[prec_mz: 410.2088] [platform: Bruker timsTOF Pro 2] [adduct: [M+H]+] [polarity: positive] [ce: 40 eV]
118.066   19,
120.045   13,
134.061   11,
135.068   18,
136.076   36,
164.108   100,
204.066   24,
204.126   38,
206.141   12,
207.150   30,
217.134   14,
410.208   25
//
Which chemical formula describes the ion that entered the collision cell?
C23H28N3O4+
Formula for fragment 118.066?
C8H8N+
So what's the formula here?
C23H27N3O4
Count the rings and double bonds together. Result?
12
Structural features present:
imide; methoxy; tertiary amine; aniline nitrogen; benzene ring; piperazine
SMILES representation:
CCOc1ccccc1N1CCN(C2CC(=O)N(c3ccccc3OC)C2=O)CC1
